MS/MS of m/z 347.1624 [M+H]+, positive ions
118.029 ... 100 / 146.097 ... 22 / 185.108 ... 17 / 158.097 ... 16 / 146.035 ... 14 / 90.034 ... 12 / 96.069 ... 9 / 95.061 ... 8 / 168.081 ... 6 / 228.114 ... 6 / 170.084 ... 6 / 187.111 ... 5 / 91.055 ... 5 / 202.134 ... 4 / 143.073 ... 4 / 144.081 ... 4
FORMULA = C19H18N6O
PRECURSOR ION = C19H19N6O+
GROUPS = amide, benzene ring, pyrazole
SMILES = CCc1c(NC(=O)c2ccc3[nH]nnc3c2)cnn1-c1ccccc1C
INSTRUMENT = Bruker timsTOF Pro 2
COLLISION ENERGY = 40 eV
CCS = 191.2
